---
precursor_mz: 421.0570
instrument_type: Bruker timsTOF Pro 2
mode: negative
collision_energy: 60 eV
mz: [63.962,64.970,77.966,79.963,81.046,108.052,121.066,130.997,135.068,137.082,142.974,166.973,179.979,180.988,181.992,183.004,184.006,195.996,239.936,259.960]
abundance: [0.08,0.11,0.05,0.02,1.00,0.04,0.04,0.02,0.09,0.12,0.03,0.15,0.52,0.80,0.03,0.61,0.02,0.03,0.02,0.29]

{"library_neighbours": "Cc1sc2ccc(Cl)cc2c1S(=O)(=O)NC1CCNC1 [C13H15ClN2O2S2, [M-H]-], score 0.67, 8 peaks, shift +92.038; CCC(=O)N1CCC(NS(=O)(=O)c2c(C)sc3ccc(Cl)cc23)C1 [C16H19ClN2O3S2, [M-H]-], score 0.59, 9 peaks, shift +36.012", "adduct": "[M-H]-", "candidate_formulas": "C18H19ClN4O2S2 (+1.1 ppm), C16H15F5N4S2 (-3.7 ppm), C17H21Cl2F5S (-4.4 ppm), C16H18F3N2O4PS (-8.1 ppm); 300 CHNOPSFCl formulas within 10 ppm", "formula": "C18H19ClN4O2S2", "fragments": "259.960 C9H7ClNO2S2-, 183.004 C9H8ClS-, 180.988 C9H6ClS-, 166.973 C8H4ClS-, 137.082 C6H9N4-", "smiles": "Cc1sc2ccc(Cl)cc2c1S(=O)(=O)NCc1nnc(C2CC2)n1C1CC1"}
